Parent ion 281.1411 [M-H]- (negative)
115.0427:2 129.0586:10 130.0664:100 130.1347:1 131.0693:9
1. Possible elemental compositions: C16H18N4O (+1.1 ppm), C13H27FOS2 (-1.3 ppm), C11H18F4N4 (+5.7 ppm), C12H24ClFN2O2 (-9.4 ppm); 19 CHNOPSFCl formulas within 10 ppm
2. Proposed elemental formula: C16H18N4O
3. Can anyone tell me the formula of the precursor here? C16H17N4O-
4. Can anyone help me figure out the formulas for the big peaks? 130.0664 C9H8N-; 129.0586 C9H7N-
5. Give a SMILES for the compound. Cc1ccc2[nH]c(C(=O)Nc3c(C)nn(C)c3C)cc2c1
6. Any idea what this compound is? 5-methyl-N-(1,3,5-trimethyl-1H-pyrazol-4-yl)-1H-indole-2-carboxamide
7. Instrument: Bruker timsTOF Pro 2
8. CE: 40 eV
9. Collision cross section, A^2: 176.7
